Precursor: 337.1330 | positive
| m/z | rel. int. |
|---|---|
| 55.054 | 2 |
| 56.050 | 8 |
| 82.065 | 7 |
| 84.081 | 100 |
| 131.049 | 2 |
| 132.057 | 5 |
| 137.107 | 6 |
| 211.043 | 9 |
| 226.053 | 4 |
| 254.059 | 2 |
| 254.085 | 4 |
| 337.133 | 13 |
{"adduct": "[M+H]+", "neutral_mass": "336.1256", "candidate_formulas": "C15H20N4O3S (+0.3 ppm), C11H23ClF2N2O5 (-1.9 ppm), C16H13FN8 (+3.0 ppm), C17H21ClF4 (-3.2 ppm), C14H24O7S (+4.3 ppm); 31 CHNOPSFCl formulas within 5 ppm", "formula": "C15H20N4O3S", "fragments": "84.081 C5H10N+, 82.065 C5H8N+, 56.050 C3H6N+", "smiles": "CS(=O)(=O)c1cccc(OCc2cn(C3CCNCC3)nn2)c1", "instrument": "Orbitrap ID-X", "collision_energy": "NCE 20"}
